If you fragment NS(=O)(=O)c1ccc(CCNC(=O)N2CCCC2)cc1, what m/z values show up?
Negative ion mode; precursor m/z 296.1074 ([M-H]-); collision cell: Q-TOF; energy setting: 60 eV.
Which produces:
61.9699 16 NOS-
63.9625 32 O2S-
77.9655 17 NO2S-
78.9726 100 HNO2S-
79.9815 48 H2NO2S-
90.0473 39 C7H6-
106.0403 7
118.0667 50 C8H8N-
154.0087 25
169.0186 46 C7H7NO2S-
182.0306 11
225.0370 13
CCS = 168.2
